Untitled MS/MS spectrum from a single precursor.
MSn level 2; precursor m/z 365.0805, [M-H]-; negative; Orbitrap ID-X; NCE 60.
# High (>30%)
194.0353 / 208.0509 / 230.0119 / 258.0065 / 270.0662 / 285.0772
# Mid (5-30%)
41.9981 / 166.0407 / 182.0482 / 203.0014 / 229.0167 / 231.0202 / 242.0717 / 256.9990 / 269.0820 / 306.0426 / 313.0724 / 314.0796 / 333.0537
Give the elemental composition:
C19H15ClN4O2
Any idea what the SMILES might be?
COc1c(Cl)cc2c([nH]c3cnccc32)c1NC(=O)c1cccnc1C
